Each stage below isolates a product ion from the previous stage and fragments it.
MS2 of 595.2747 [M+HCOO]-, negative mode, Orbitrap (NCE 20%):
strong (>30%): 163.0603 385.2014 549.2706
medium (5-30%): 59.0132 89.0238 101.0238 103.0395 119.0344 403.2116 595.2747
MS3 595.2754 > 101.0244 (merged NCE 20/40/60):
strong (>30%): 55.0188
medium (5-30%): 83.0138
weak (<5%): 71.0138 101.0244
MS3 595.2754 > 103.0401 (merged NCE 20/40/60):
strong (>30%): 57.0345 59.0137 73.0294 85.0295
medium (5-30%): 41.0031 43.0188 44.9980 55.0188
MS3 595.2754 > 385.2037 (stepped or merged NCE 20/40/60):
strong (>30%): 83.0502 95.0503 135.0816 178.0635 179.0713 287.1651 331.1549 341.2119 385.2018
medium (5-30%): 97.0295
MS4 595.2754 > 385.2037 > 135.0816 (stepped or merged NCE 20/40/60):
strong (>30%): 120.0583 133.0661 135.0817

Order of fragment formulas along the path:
C30H43O12- -(C26H38O9)-> C4H5O3-
C30H43O12- -(C26H36O9)-> C4H7O3-
C30H43O12- -(C7H14O7)-> C23H29O5- -(C14H18O4)-> C9H11O-
1. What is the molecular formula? C29H42O10
2. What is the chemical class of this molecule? Lipids and lipid-like molecules > Steroids and steroid derivatives
3. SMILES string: C12(O)CCC3C(CCC4(C)C(C5=CC(=O)OC5)CCC34O)C1(C=O)CCC(OC1OC(C)C(O)C(O)C1O)C2
4. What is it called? Convallatoxin
